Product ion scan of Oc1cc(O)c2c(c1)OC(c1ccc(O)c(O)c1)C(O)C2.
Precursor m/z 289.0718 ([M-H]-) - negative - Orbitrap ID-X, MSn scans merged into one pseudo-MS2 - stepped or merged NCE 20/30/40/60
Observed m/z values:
s (>30%): m/z 111.031	203.071 [C12H11O3-]	289.071 [C15H13O6-]
m (5-30%): m/z 44.998	57.034 [C3H5O-]	109.029 [C6H5O2-]	123.045 [C7H7O2-]	125.024 [C6H5O3-]	245.081 [C14H13O4-]
